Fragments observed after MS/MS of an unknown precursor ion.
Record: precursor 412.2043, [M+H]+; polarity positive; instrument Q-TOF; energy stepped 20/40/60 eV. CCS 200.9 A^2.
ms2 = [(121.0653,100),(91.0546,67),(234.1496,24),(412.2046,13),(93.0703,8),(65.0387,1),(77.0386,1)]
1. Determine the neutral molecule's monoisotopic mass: 411.1958
2. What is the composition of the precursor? C23H27FN3O3+
3. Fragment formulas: 121.0653 C8H9O+; 93.0703 C7H9+; 91.0546 C7H7+
4. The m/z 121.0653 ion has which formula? C8H9O+
5. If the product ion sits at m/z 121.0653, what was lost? C15H18FN3O2
6. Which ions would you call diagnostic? 91.0546 = benzyl/tropylium
7. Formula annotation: C23H26FN3O3
8. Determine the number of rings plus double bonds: 12
9. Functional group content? methoxy; tertiary amine; benzene ring; aryl fluoride
10. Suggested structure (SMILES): COc1ccccc1CN(Cc1nc(-c2ccc(C)c(F)c2)no1)CC1CCCO1
